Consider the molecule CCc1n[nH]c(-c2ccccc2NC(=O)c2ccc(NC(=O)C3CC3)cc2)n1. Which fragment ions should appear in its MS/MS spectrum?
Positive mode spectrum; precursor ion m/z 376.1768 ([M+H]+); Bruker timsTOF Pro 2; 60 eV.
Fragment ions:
{"mz_values": [92.050, 120.045, 121.042],
 "intensity_values": [0.190, 1.000, 0.095]}
CCS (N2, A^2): 198.2
